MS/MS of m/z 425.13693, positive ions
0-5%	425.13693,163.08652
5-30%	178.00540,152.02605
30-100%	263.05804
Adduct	[M+H]+
Neutral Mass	424.1302
Candidate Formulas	C22H21ClN4O3 (-1.3 ppm), C21H25ClO7 (+1.8 ppm), C21H13FN10 (-2.9 ppm), C15H32Cl2FN2O2PS (+3.1 ppm); 115 CHNOPSFCl formulas within 5 ppm
Formula	C22H21ClN4O3
Smiles	Cc1nn(CCNC(=O)c2c(-c3ccccc3Cl)noc2C)c(C)c1-c1ccco1
Instrument	Orbitrap ID-X
Collision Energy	NCE 30
